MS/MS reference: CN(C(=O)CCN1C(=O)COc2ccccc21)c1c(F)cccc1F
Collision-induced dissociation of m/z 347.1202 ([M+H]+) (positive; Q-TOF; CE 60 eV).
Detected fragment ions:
(77.039, 20)(C6H5+) (79.055, 11)(C6H7+) (91.055, 3) (93.034, 2)(C6H5O+) (106.066, 10)(C7H8N+) (107.050, 34) (129.039, 4)(C6H5F2N+) (134.061, 100)(C8H8NO+) (150.056, 4) (162.056, 2)
CCS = 174.8
